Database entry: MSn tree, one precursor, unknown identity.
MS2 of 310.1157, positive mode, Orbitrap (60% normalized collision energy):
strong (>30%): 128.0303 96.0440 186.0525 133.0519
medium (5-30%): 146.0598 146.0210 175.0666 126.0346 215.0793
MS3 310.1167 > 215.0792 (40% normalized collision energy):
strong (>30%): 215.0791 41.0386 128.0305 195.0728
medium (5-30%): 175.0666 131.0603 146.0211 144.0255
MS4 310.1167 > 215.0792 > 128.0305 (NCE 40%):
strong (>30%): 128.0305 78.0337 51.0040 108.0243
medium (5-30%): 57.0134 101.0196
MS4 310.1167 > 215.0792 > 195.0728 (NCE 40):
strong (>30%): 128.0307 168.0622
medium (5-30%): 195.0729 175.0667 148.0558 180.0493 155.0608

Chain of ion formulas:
C15H15F3N3O+ -(C5H5NO)-> C10H10F3N2+ -(C4H6FN)-> C6H4F2N+
C15H15F3N3O+ -(C5H5NO)-> C10H10F3N2+ -(FH)-> C10H9F2N2+
Which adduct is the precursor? [M+H]+
What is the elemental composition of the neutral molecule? C15H14F3N3O
Annotation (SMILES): FC(F)(F)c1cccnc1N1CC(COc2cccnc2)C1
